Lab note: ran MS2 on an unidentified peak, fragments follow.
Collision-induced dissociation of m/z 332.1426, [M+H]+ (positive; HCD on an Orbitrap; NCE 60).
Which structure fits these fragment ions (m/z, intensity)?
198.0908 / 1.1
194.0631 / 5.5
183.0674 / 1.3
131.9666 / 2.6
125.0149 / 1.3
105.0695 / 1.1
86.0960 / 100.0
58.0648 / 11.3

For [M+H]+ the neutral molecule weighs 332.1426 - 1.0073 = 331.1353.
Accurate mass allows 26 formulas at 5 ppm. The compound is C17H21N3O2S (-0.4 ppm, 9 rings plus double bonds).
Candidate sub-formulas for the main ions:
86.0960 C5H12N+, loss of C12H10N2O2S
58.0648 C3H8N+, loss of C14H14N2O2S
These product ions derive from CCN(CC)CC(=O)N1N=C(c2cccs2)CC1c1ccco1, molecular formula C17H21N3O2S.
